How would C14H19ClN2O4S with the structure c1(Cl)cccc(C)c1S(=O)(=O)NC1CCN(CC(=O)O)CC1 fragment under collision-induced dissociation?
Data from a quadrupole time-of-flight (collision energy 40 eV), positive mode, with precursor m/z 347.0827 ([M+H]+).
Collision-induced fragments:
(80.0498,5%) C5H6N+
(82.0657,4%) C5H8N+
(83.0737,5%) C5H9N+
(84.0452,5%) C4H6NO+
(88.0403,64%) C3H6NO2+
(96.0817,83%) C6H10N+
(111.0930,30%) C6H11N2+
(114.0554,35%) C5H8NO2+
(114.0920,37%) C6H12NO+
(115.0636,3%) C5H9NO2+
(125.0163,17%)
(125.0219,3%)
(142.0870,100%) C7H12NO2+
(194.0722,10%)
(301.0774,9%) C13H18ClN2O2S+
CCS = 175.5
